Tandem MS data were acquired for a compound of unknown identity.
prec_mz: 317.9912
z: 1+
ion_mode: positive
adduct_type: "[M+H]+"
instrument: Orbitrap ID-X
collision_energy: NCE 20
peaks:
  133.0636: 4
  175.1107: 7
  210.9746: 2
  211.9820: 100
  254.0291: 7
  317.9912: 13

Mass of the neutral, [M+H]+ basis: 317.9912 - 1.0073 = 316.9839 Da
Allowing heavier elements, C10H12BrN3O2S fits at +1.8 ppm (RDBE 6).
Reading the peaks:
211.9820 C7H7BrN3+, loss of C3H6O2S
133.0636 C7H7N3+, loss of C3H6BrO2S
Assign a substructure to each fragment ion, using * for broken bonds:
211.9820 *n1c(N)nc2ccc(Br)cc21
133.0636 *c1ccc2nc(N)n(*)c2c1
The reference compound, CC(C)S(=O)(=O)n1c(N)nc2ccc(Br)cc21, has the formula C10H12BrN3O2S.
